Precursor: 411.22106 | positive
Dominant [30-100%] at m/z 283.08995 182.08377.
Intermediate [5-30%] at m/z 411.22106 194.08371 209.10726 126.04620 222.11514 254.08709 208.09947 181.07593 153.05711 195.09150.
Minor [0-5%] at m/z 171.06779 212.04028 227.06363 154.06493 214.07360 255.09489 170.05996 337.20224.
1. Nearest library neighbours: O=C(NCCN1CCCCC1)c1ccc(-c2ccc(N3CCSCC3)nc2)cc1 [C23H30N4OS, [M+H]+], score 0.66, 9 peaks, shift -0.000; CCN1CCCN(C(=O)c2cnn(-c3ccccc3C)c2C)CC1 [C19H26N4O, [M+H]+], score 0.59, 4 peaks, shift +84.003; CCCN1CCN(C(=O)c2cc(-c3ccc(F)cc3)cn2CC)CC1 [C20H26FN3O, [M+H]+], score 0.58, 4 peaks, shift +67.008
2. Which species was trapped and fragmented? [M+H]+
3. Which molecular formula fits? C23H30N4OS
4. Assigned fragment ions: 283.08995 C16H15N2OS+; 254.08709 C15H14N2S+; 222.11514 C15H14N2+; 209.10726 C14H13N2+; 208.09947 C14H12N2+; 194.08371 C13H10N2+; 182.08377 C12H10N2+; 181.07593 C12H9N2+
5. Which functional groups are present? amide; tertiary amine; thioether; benzene ring; pyridine; piperazine
6. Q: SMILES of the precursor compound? CCCN1CCN(C(=O)c2ccc(-c3ccc(N4CCSCC4)nc3)cc2)CC1
7. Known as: 4-{5-[4-(4-PROPYLPIPERAZINE-1-CARBONYL)PHENYL]PYRIDIN-2-YL}THIOMORPHOLINE
8. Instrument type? Orbitrap ID-X, MSn scans merged into one pseudo-MS2
9. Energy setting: stepped or merged NCE 20/30/40/60
